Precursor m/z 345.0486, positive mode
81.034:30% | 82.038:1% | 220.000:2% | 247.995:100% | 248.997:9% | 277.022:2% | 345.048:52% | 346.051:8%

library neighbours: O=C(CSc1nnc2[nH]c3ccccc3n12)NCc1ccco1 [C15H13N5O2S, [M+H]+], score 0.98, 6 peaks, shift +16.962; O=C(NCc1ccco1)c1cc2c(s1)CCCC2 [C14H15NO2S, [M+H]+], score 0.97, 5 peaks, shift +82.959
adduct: [M+H]+
formula: C15H12N4O2S2
fragments: 247.995 C10H6N3OS2+, 81.034 C5H5O+
smiles: O=C(CSc1nnc2sc3ccccc3n12)NCc1ccco1
instrument: Bruker timsTOF Pro 2
collision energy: 20 eV
ccs: 179.0
